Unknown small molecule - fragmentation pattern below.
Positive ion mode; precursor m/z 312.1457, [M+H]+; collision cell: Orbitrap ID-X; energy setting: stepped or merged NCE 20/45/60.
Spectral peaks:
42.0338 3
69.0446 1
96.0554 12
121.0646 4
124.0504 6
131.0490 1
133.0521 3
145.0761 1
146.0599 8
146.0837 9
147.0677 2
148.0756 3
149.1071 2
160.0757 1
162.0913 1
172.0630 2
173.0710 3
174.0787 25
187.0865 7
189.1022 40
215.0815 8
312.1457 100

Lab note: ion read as [M+H]+, so M = 312.1457 - 1.0073 = 311.1384 Da.
14 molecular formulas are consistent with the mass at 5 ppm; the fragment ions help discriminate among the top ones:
C16H17N5O2 +0.6 ppm, 100%
C13H18FN5O3 -3.0 ppm, 94%
C11H18ClN9 +3.4 ppm, 94%
C14H22N3O3P -4.7 ppm, 94%
Best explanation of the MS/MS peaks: C16H17N5O2 (+0.6 ppm, RDBE 11).
Key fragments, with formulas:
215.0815 C12H11N2O2+, loss of C4H7N3
189.1022 C11H13N2O+, loss of C5H5N3O
187.0865 C11H11N2O+, loss of C5H7N3O
174.0787 C10H10N2O+, loss of C6H8N3O
146.0837 C9H10N2+, loss of C7H8N3O2
124.0504 C5H6N3O+, loss of C11H12N2O
96.0554 C4H6N3+, loss of C12H12N2O2
Pieces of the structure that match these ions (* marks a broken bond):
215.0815 *C(=O)c1cc(-c2ccc(OC)cc2)nn1C
189.1022 *c1cc(-c2ccc(OC)cc2)nn1C
187.0865 *c1cc(-c2ccc(OC)cc2)nn1C
124.0504 *C(=O)Nc1cnn(C)c1
Assigned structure COc1ccc(-c2cc(C(=O)Nc3cnn(C)c3)n(C)n2)cc1; molecular formula C16H17N5O2.
